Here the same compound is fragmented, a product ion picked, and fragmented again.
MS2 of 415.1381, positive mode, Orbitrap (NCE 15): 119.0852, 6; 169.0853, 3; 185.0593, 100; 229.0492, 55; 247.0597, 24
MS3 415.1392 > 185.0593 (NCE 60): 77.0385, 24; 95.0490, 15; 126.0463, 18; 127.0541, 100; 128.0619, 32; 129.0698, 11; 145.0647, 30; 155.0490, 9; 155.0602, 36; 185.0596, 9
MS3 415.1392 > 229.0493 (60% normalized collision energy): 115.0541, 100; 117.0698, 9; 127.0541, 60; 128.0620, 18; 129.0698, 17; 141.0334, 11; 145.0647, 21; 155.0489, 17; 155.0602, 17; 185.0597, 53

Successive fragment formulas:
C22H23O8+ -(C10H14O6)-> C12H9O2+
C22H23O8+ -(C9H14O4)-> C13H9O4+
ADDUCT: [M+H]+
FORMULA: C22H22O8
CLASS: Lignan lactones / Podophyllotoxins
SMILES: COc1cc(C2c3cc4c(cc3C(O)C3COC(=O)C23)OCO4)cc(OC)c1OC
NAME: (-)-epipodophyllotoxin
MAIN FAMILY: Berberidaceae
